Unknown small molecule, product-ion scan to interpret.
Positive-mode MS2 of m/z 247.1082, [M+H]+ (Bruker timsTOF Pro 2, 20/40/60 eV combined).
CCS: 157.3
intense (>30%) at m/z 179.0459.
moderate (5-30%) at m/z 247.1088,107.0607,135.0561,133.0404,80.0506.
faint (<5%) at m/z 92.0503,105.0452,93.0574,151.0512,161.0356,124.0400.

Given [M+H]+, one obtains M = 247.1082 - 1.0073 = 246.1009 Da.
We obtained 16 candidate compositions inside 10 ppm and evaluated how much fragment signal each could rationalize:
C13H14N2O3 +2.0 ppm, 94%
C11H16F2N2S +2.8 ppm, 78%
C7H15N6O2P +6.1 ppm, 28%
For C13H14N2O3, m/z 135.0561 corresponds to C7H7N2O+; C11H16F2N2S offers no such fragment.
Assigned: C13H14N2O3; ppm error +2.0; rings + double bonds 8.
Top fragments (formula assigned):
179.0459 C8H7N2O3+, loss of C5H8
135.0561 C7H7N2O+, loss of C6H8O2
133.0404 C7H5N2O+, loss of C6H10O2
107.0607 C6H7N2+, loss of C7H8O3
105.0452 C6H5N2+, loss of C7H10O3
The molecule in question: 1-cyclopentyl-2-oxo-2,3-dihydro-1H-1,3-benzodiazole-5-carboxylic acid (C13H14N2O3), SMILES O=C(O)c1ccc2c(c1)[nH]c(=O)n2C1CCCC1.
